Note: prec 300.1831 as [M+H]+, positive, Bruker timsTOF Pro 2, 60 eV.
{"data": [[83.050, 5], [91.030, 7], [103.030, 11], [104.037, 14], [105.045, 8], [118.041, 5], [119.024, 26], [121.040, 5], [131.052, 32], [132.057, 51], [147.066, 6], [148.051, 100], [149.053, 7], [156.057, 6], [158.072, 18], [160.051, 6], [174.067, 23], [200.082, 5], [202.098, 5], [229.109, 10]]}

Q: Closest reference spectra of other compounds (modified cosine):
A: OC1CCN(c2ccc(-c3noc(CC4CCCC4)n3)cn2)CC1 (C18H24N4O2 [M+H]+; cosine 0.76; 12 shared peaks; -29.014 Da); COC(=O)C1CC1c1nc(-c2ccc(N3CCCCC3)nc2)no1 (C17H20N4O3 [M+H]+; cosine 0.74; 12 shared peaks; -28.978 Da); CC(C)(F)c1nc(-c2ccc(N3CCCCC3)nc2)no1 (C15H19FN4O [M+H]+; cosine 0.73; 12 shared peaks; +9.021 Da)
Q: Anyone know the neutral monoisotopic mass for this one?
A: 299.1746
Q: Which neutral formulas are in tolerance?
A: C15H26ClN3O (-2.1 ppm), C10H23F2N5O3 (-3.6 ppm), C16H21N5O (+4.1 ppm), C12H26FNO6 (+4.7 ppm), C11H21F4N5 (+8.4 ppm); 15 CHNOPSFCl formulas within 10 ppm
Q: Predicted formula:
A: C16H21N5O
Q: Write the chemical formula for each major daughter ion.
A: 229.109 C12H13N4O+, 174.067 C9H8N3O+, 158.072 C9H8N3+, 148.051 C7H6N3O+, 105.045 C6H5N2+, 104.037 C6H4N2+, 103.030 C6H3N2+, 91.030 C5H3N2+
Q: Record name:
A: 1-{5-[5-(1-methylcyclopropyl)-1,2,4-oxadiazol-3-yl]pyridin-2-yl}piperidin-4-amine
Q: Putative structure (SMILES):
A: CC1(c2nc(-c3ccc(N4CCC(N)CC4)nc3)no2)CC1
